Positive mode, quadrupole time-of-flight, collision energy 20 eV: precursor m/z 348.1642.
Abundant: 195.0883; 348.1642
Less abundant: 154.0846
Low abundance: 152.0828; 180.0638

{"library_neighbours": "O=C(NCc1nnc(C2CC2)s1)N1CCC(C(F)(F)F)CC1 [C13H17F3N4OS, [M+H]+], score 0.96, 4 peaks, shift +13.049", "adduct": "[M+H]+", "neutral_mass": "347.1569", "formula": "C14H20F3N5O2", "precursor_ion": "C14H21F3N5O2+", "smiles": "N1(C(=O)NCc2nnc(C3CCCO3)[nH]2)CCCC(C(F)(F)F)C1"}
